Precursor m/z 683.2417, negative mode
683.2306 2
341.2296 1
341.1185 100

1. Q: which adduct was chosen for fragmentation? [2M-H]-
2. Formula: C15H22N2O5S
3. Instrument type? Bruker timsTOF Pro 2
4. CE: 20 eV
5. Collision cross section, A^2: 245.2
